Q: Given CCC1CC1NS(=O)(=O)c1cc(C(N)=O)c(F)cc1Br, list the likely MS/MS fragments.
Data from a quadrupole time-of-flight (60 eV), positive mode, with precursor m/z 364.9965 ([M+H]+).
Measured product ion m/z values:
m_z: [138.0358, 109.0338, 121.0097, 198.9204, 160.9398, 170.9246, 110.0198, 94.0233]
rel: [100, 84, 73, 42, 41, 14, 7, 7]
assignment: ["C7H5FNO+", null, null, null, null, "C6HBrF+", null, null]
